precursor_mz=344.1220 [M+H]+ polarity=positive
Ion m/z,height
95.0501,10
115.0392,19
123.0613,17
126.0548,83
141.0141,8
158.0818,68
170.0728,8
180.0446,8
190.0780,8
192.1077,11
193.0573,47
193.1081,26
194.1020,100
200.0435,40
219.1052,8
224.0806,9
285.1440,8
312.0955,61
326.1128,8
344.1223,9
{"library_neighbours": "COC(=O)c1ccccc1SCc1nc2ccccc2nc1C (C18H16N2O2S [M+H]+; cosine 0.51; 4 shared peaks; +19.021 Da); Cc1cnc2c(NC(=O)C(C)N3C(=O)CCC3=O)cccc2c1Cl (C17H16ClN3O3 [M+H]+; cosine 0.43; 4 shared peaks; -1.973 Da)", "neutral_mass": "343.1144", "formula": "C15H16F3N3O3", "precursor_ion": "C15H17F3N3O3+", "rdbe": "8", "groups": "carboxylic acid, nitrile, pyridine, trifluoromethyl", "smiles": "FC(F)(F)c1ccc(NCC(C(=O)O)C2CCOCC2)nc1C#N", "instrument": "Bruker timsTOF Pro 2", "collision_energy": "stepped 20/40/60 eV", "ccs": "247.5"}
